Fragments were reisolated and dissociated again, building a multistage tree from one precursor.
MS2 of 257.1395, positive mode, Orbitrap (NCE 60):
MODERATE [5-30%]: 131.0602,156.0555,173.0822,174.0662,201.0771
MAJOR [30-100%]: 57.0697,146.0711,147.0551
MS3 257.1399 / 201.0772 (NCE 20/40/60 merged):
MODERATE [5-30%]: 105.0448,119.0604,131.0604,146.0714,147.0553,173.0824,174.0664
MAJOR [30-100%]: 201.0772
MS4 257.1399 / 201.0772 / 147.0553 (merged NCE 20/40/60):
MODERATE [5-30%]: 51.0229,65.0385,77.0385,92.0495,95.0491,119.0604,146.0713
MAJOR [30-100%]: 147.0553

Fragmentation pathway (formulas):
C14H17N4O+, minus C4H8 gives C10H9N4O+, minus C2H2N2 gives C8H7N2O+
Identify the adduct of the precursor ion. [M+H]+
What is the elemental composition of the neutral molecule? C14H16N4O
Compound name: 4-(1-tert-butyl-1H-pyrazol-4-yl)-2,3-dihydro-1H-1,3-benzodiazol-2-one
Structure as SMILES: c1ccc2[nH]c(=O)[nH]c2c1-c1cnn(C(C)(C)C)c1
